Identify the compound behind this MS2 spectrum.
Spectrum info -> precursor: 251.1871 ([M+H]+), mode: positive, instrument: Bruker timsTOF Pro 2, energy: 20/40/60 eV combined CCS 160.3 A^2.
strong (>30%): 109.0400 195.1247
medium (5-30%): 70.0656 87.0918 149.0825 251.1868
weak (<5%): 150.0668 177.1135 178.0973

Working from [M+H]+: M = 251.1871 - 1.0073 = 250.1798 Da.
5 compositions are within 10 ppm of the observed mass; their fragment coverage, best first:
C13H22N4O +1.8 ppm, 100%
C10H23FN4O2 -2.7 ppm, 13%
C11H27N2O2P -4.8 ppm, 13%
C12H27ClN2O -5.5 ppm, 5%
Most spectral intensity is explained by C13H22N4O; it sits at +1.8 ppm with RDBE 5.
So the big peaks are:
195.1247 C9H15N4O+, loss of butene (C4H8)
177.1135 C9H13N4+, loss of C4H10O
150.0668 C7H8N3O+, loss of C6H15N
149.0825 C7H9N4+, loss of C6H14O
109.0400 C5H5N2O+, loss of C8H18N2
87.0918 C4H11N2+, loss of C9H12N2O
70.0656 C4H8N+, loss of C9H15N3O; pyrrolinium (proline/pyrrolidine immonium)
Substructures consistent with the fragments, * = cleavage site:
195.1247 *n1nc(C(=O)N2CCC(N)C2)cc1C
109.0400 *C(=O)c1cc(C)n(*)n1
87.0918 *N1CCC(N)C1
The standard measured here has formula C13H22N4O and structure C1CC(N)CN1C(=O)c1cc(C)n(C(C)(C)C)n1.
